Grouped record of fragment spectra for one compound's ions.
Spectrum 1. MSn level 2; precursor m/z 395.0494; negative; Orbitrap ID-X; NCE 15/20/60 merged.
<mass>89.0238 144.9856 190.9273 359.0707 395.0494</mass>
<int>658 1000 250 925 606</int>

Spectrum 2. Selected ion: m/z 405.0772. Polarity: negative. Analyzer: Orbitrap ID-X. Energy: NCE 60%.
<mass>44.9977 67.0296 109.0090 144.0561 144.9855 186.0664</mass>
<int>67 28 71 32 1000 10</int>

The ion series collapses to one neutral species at 360.0800 from 395.0494 as [M+Cl]-; 360.0790 from 405.0772 as [M+HCOO]-.
{"formula": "C17H14ClFN4O2", "fragments": "from the [M+Cl]- precursor, 359.0707 C17H13ClFN4O2-", "smiles": "c1c(F)ccc(OCC(=O)NCc2ccc(-n3ccnc3)nc2)c1Cl"}
